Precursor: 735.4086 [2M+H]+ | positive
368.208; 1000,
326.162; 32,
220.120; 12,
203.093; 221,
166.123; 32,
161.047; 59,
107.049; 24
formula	C20H25N5O2
precursor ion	C40H51N10O4+
diagnostic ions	107.049 = hydroxybenzyl
smiles	CC(CCc1ccc(O)cc1)NC(=O)Nc1cnc2c(cnn2C(C)C)c1
instrument	Bruker timsTOF Pro 2
collision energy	stepped 20/40/60 eV
ccs	262.2
